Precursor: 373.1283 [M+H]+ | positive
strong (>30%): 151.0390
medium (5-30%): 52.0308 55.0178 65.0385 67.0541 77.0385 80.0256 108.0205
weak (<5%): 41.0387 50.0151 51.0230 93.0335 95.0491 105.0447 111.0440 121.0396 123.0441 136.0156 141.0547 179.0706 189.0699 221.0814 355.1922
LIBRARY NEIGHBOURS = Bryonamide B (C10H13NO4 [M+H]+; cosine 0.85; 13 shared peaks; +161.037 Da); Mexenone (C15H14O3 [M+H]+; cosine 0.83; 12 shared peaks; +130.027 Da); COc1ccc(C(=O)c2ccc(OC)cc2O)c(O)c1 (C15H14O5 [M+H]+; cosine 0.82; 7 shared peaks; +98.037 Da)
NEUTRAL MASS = 372.1209
FORMULA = C20H20O7
PRECURSOR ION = C20H21O7+
FRAGMENTS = 151.0390 C8H7O3+, 108.0205 C6H4O2+, 77.0385 C6H5+, 65.0385 C5H5+, 52.0308 C4H4+
CLASS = Lignans, neolignans and related compounds / Dibenzylbutane lignans
SMILES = COc1cc(C(=O)C2(C)OC2(C)C(=O)c2ccc(O)c(OC)c2)ccc1O
NAME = [3-(4-hydroxy-3-methoxybenzoyl)-2,3-dimethyloxiran-2-yl]-(4-hydroxy-3-methoxyphenyl)methanone
INSTRUMENT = Orbitrap ID-X, MSn scans merged into one pseudo-MS2
COLLISION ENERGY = merged NCE 20/30/40/60
